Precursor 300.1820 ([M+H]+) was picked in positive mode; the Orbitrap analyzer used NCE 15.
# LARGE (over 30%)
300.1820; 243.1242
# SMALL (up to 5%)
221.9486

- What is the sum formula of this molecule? C16H21N5O
- Looking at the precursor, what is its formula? C16H22N5O+
- Which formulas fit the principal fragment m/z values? 243.1242 C13H15N4O+
- Molecular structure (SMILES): CN1CCN(c2ccc(-c3noc(CC4CC4)n3)cn2)CC1
